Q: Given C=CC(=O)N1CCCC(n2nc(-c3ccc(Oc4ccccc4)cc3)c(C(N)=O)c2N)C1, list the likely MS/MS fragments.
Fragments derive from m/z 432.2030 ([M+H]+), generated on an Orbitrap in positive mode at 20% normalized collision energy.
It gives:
84.0803 | 3 = C5H10N+
119.0850 | 5
138.0908 | 13 = C8H12NO+
415.1762 | 100 = C24H23N4O3+
432.2030 | 13 = C24H26N5O3+
